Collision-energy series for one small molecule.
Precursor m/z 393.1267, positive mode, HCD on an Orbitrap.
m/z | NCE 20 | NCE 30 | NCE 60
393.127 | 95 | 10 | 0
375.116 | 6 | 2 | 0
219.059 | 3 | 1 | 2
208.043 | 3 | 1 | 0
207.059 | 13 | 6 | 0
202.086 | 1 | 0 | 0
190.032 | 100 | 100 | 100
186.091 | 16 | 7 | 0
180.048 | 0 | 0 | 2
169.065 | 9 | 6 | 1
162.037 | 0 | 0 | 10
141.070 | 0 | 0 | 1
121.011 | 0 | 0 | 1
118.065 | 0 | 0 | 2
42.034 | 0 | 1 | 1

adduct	[M+H]+
fragments	207.059 C10H11N2OS+; 190.032 C10H8NOS+; 186.091 C12H12NO+; 162.037 C9H8NS+
formula	C22H20N2O3S
smiles	CCc1nc2ccc(C(=O)N3CCC4(CC3)OC(=O)c3ccccc34)cc2s1
